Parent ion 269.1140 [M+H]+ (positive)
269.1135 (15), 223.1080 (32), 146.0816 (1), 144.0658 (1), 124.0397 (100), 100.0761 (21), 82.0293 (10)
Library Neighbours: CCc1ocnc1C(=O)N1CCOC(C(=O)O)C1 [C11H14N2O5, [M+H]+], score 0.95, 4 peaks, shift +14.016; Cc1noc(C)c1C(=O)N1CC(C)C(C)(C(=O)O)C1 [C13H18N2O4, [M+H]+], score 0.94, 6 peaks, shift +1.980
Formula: C12H16N2O5
Smiles: Cc1noc(C)c1C(=O)N1CCOC(C)(C(=O)O)C1
Instrument: Bruker timsTOF Pro 2
Collision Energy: 20 eV
